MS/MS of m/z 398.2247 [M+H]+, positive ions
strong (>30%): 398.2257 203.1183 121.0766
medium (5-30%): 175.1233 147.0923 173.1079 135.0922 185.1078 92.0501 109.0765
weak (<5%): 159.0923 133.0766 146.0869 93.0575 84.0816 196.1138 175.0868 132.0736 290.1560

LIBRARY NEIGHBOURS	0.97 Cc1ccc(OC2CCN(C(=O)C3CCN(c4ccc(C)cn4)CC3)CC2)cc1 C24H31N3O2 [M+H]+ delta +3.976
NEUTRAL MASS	397.2166
CANDIDATE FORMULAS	C15H35N5O3S2 (-1.8 ppm), C23H28FN3O2 (+2.2 ppm), C19H37Cl2NO3 (+6.0 ppm), C19H24FN9 (+8.9 ppm), C15H29F2N5O5 (+9.4 ppm); 56 CHNOPSFCl formulas within 10 ppm
FORMULA	C23H28FN3O2
PRECURSOR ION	C23H29FN3O2+
FRAGMENTS	203.1183 C12H15N2O+, 185.1078 C12H13N2+, 175.1233 C11H15N2+, 173.1079 C11H13N2+, 135.0922 C8H11N2+
GROUPS	amide, benzene ring, pyridine, piperidine, aryl fluoride
SMILES	Cc1ccc(N2CCC(C(=O)N3CCC(Oc4ccc(F)cc4)CC3)CC2)nc1
INSTRUMENT	Bruker timsTOF Pro 2
COLLISION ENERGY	stepped 20/40/60 eV
CCS	203.0
